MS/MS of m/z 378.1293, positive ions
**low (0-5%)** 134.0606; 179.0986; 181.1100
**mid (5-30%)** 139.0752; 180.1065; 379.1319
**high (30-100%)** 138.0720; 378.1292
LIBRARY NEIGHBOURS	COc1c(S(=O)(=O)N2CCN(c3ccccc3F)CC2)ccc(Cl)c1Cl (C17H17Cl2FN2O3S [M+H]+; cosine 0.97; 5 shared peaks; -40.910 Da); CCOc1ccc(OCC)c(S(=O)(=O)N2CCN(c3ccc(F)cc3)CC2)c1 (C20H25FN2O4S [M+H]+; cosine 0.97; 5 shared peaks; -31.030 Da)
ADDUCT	[M+H]+
NEUTRAL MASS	377.1209
CANDIDATE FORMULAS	C18H20FN3O3S (+2.9 ppm), C10H25ClFN7OS2 (-3.8 ppm), C11H21ClN9O2P (-6.4 ppm), C15H22ClF2N5S (-8.6 ppm), C10H19F4N7O2S (-9.8 ppm); 114 CHNOPSFCl formulas within 10 ppm
FORMULA	C18H20FN3O3S
FRAGMENTS	179.0986 C10H12FN2+, 138.0720 C8H9FN+
GROUPS	amide, aniline nitrogen, sulfonamide, benzene ring, piperazine, aryl fluoride
SMILES	CC(=O)Nc1ccc(S(=O)(=O)N2CCN(c3ccccc3F)CC2)cc1
INSTRUMENT	Bruker timsTOF Pro 2
COLLISION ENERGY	stepped 20/40/60 eV
CCS	188.1
